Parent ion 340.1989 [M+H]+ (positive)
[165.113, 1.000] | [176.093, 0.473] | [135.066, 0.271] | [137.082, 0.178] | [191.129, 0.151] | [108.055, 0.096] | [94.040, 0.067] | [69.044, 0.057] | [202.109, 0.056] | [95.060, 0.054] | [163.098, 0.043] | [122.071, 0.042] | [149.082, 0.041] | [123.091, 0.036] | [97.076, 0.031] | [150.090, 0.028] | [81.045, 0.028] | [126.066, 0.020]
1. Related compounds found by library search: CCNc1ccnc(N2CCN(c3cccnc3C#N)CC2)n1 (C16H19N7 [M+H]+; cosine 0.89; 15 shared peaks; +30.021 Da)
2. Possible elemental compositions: C16H21N9 (-1.1 ppm), C15H31ClFN3S (+1.5 ppm), C18H24F3N3 (-1.8 ppm), C13H30N3O5P (-2.0 ppm); 12 CHNOPSFCl formulas within 5 ppm
3. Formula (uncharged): C16H21N9
4. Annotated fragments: 191.129 C10H15N4+; 176.093 C8H10N5+; 165.113 C8H13N4+; 137.082 C6H9N4+; 135.066 C6H7N4+
5. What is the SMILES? CCNc1ccnc(N2CCN(c3nccn4c(C)nnc34)CC2)n1
6. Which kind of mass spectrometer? Orbitrap ID-X
7. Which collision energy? NCE 60%
